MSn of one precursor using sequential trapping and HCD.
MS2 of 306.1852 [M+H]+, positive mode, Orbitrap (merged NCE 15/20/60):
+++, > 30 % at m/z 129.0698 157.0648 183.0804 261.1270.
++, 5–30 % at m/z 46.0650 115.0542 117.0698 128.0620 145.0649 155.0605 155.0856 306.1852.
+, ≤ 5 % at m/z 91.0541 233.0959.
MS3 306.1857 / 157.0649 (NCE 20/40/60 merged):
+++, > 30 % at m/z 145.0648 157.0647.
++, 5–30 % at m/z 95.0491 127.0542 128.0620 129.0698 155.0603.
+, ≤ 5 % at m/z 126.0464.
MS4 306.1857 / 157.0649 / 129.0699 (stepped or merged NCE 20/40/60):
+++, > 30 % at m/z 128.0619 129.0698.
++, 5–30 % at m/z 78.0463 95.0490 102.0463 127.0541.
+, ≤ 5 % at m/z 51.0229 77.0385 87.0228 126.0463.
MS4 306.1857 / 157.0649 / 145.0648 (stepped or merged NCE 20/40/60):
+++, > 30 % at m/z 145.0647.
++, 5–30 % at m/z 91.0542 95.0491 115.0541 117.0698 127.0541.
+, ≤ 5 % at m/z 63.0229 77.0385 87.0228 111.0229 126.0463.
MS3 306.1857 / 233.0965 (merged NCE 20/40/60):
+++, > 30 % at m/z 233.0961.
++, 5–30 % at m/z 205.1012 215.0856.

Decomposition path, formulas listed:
C21H24NO+, minus C10H15N gives C11H9O+, minus CO gives C10H9+
C21H24NO+, minus C10H15N gives C11H9O+, minus C gives C10H9O+
Q: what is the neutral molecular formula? C21H23NO
What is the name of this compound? Dapoxetine
Molecular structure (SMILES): CN(C)C(CCOc1cccc2ccccc12)c1ccccc1
